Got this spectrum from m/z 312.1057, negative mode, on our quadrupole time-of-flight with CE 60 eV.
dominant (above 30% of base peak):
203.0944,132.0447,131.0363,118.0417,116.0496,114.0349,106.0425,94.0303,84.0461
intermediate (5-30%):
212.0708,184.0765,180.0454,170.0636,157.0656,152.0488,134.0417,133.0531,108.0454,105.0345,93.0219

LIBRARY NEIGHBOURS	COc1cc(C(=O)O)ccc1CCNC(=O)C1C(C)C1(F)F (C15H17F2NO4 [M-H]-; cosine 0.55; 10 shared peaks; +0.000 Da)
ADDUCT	[M-H]-
FORMULA	C15H17F2NO4
PRECURSOR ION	C15H16F2NO4-
FRAGMENTS	203.0944 C12H13NO2-, 132.0447 C8H6NO-, 118.0417 C8H6O-, 116.0496 C8H6N-, 114.0349 C8H4N-, 106.0425 C7H6O-, 94.0303 C5H4NO-, 84.0461 C4H6NO-
SMILES	COc1cc(C(=O)O)ccc1CCNC(=O)C1(C)CC1(F)F
NAME	4-{2-[(2,2-difluoro-1-methylcyclopropyl)formamido]ethyl}-3-methoxybenzoic acid
